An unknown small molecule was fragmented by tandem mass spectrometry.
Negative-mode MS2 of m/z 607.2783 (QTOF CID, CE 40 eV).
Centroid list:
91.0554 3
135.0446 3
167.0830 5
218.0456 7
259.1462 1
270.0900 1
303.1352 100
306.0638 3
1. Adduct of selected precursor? [2M-H]-
2. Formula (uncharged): C16H20N2O4
3. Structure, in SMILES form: O=C(Cc1cccc(C(=O)O)c1)NCC(=O)N1CCCCC1
4. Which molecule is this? 3-({[2-oxo-2-(piperidin-1-yl)ethyl]carbamoyl}methyl)benzoic acid
